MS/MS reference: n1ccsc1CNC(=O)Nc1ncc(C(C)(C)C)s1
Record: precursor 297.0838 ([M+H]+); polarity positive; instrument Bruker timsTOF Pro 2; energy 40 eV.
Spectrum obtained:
Abundant (above 30% of base peak):
183.0596 [C8H11N2OS+]
Less abundant (5-30%):
98.0064 [C4H4NS+]	115.0329 [C4H7N2S+]	126.9967 [C4H3N2OS+]	168.0359 [C7H8N2OS+]
Low abundance (below 5%):
140.0412 [C6H8N2S+]
